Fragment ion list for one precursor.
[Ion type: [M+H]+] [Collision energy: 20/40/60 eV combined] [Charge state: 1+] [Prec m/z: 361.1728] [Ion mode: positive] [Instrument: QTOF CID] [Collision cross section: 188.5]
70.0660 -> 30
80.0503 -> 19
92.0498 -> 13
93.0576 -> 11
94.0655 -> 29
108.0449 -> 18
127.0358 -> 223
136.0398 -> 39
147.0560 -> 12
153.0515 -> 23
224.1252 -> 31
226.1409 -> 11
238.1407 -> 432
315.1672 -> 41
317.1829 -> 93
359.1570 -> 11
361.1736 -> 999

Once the [M+H]+ adduct is accounted for, M = 361.1728 - 1.0073 = 360.1655 Da.
How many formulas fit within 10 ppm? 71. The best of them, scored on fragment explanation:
C17H23F3N2O3 -1.5 ppm, 81%
C20H22F2N2O2 +1.6 ppm, 95%
C15H23ClF2N6 +4.0 ppm, 79%
Record: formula C20H22F2N2O2; mass accuracy +1.6 ppm; RDBE 10; chosen by fragment support.
Main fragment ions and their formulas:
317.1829 C19H23F2N2+, loss of carbon dioxide (CO2)
315.1672 C19H21F2N2+, loss of formic acid (or H2O + CO) (CH2O2)
238.1407 C14H18F2N+, loss of C6H5NO2
136.0398 C7H6NO2+, loss of C13H17F2N
127.0358 C7H5F2+, loss of C13H18N2O2
Likely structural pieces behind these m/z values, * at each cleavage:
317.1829 *c1cccnc1CN1CCC(CCc2ccc(F)cc2F)CC1
315.1672 *c1cccnc1CN1CCC(CCc2ccc(F)cc2F)CC1
238.1407 *CN1CCC(CCc2ccc(F)cc2F)CC1
136.0398 *Cc1ncccc1C(=O)O
All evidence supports C20H22F2N2O2 with the connectivity O=C(O)c1cccnc1CN1CCC(CCc2ccc(F)cc2F)CC1.
